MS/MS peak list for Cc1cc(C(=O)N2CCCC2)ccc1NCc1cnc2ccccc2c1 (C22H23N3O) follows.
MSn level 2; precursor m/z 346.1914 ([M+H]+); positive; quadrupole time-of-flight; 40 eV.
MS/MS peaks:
 ProductMz   Relative
=====================
   98.0605          5
  115.0548          4
  142.0655        100
  275.1183         58
